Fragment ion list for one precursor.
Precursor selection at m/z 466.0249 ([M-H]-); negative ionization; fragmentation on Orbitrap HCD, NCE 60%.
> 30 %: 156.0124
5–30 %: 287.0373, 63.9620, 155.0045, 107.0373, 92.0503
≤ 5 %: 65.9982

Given [M-H]-, one obtains M = 466.0249 + 1.0073 = 467.0322 Da.
With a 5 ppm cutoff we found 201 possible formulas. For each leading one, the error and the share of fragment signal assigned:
C21H11F2N5O2S2 -0.1 ppm, 100%
C19H14FNO10S -0.1 ppm, 100%
C23H9N5O5S -0.6 ppm, 100%
C20H13ClF3N3O3S +0.8 ppm, 100%
C15H13N7O7S2 +0.8 ppm, 100%
Explained-intensity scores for C20H13ClF3N3O3S and C23H9N5O5S are indistinguishable; the molecular formula is C20H13ClF3N3O3S (+0.8 ppm, RDBE 14).
What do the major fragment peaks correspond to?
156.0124 C6H6NO2S-, loss of C14H6ClF3N2O
92.0503 C6H6N-, loss of C14H6ClF3N2O3S
63.9620 O2S-, loss of C20H12ClF3N3O
Substructure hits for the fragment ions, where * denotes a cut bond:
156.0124 *S(=O)(=O)c1ccc(N)cc1
92.0503 *c1ccc(N)cc1
These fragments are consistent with Lp-PLA2-IN-3, C20H13ClF3N3O3S (N#Cc1cc(NS(=O)(=O)c2ccc(N)cc2)ccc1Oc1ccc(Cl)c(C(F)(F)F)c1).
